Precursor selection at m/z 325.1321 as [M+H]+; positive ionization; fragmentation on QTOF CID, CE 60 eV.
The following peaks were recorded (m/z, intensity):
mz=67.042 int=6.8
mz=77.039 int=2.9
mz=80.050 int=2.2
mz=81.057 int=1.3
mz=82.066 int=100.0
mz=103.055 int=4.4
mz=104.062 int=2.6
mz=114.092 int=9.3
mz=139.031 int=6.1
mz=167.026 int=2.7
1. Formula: C16H21ClN2O3
2. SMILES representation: COC1CC(C(=O)NCc2cc(Cl)cc3c2OCC3)N(C)C1
